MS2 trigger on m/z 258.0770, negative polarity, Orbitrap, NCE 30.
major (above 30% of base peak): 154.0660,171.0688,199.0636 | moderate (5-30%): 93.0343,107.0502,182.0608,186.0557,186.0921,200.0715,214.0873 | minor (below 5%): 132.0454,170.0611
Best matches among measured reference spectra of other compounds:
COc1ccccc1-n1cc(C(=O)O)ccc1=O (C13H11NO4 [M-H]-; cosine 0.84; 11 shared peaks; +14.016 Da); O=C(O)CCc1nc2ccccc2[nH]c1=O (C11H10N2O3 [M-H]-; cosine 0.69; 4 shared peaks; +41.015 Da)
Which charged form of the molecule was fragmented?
[M-H]-
Neutral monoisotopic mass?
259.0845
Formulas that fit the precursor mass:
C14H13NO4 (-0.7 ppm), C8H14N5O3P (+3.3 ppm), C7H19ClN3O3P (-3.8 ppm), C9H13F4NO3 (+4.3 ppm); 11 CHNOPSFCl formulas within 5 ppm
Based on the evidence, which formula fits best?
C14H13NO4
Which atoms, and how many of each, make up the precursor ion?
C14H12NO4-
What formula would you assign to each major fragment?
214.0873 C13H12NO2-; 200.0715 C12H10NO2-; 199.0636 C12H9NO2-; 186.0921 C12H12NO-; 186.0557 C11H8NO2-; 182.0608 C12H8NO-; 171.0688 C11H9NO-; 154.0660 C11H8N-
Can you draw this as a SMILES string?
COc1ccc(C)cc1-n1cc(C(=O)O)ccc1=O
